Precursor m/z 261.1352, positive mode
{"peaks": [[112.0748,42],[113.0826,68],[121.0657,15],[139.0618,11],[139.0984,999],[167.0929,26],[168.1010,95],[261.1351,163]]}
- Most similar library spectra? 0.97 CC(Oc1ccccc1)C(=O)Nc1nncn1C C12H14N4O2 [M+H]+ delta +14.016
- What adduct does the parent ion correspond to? [M+H]+
- So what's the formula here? C13H16N4O2
- What's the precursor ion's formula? C13H17N4O2+
- Assign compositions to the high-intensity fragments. 139.0984 C6H11N4+, 113.0826 C4H9N4+
- Which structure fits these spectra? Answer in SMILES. Cc1nc(NC(=O)C(C)Oc2ccccc2)n(C)n1
- Title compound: N-(1,3-dimethyl-1H-1,2,4-triazol-5-yl)-2-phenoxypropanamide
- MS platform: Bruker timsTOF Pro 2
- CE: 20 eV
- CCS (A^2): 160.9
